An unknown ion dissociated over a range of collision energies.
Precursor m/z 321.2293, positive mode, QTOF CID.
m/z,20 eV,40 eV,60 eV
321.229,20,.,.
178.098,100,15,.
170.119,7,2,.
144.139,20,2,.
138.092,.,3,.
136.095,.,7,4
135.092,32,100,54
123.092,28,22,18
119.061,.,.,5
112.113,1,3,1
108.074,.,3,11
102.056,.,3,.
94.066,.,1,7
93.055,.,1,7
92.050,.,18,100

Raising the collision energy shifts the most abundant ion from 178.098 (C9H12N3O+) to 92.050 (C6H6N+).
1. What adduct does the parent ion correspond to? [M+H]+
2. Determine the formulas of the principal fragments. 178.098 C9H12N3O+; 144.139 C8H18NO+; 135.092 C8H11N2+; 123.092 C7H11N2+; 92.050 C6H6N+
3. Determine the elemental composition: C17H28N4O2
4. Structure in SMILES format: COCC1CCCN(C(=O)NCc2cccnc2N(C)C)CC1
